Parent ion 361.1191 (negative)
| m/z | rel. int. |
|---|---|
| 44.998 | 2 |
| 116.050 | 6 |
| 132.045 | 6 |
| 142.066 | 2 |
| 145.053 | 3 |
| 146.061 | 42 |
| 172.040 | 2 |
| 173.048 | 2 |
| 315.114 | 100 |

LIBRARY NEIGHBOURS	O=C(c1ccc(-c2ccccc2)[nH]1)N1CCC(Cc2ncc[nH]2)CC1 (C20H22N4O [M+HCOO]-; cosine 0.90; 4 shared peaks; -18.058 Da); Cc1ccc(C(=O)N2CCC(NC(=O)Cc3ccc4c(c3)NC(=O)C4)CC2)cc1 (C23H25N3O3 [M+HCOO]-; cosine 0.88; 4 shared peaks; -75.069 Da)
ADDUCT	[M+HCOO]-
FORMULA	C20H16N2O2
NEUTRAL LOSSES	CH2O2 (formic acid from the adduct) to 315.114
GROUPS	amide; benzene ring
NAME	2-(5-methyl-1,2-benzisoxazol-3-yl)-N-(2-naphthyl)acetamide
SMILES	Cc1ccc2onc(CC(=O)Nc3ccc4ccccc4c3)c2c1
INSTRUMENT	Orbitrap ID-X, MSn scans merged into one pseudo-MS2
COLLISION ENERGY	merged NCE 15/20/40/60
